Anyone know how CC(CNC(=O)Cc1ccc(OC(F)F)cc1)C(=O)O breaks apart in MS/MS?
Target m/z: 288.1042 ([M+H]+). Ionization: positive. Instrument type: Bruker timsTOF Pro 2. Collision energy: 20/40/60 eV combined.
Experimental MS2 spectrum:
x = 107.0496 y = 100, x = 86.0607 y = 82, x = 270.0941 y = 50, x = 157.0464 y = 49, x = 104.0712 y = 10, x = 77.0393 y = 8, x = 186.0730 y = 5, x = 242.0988 y = 3, x = 214.0678 y = 3, x = 69.0342 y = 2
Collision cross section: 164.4
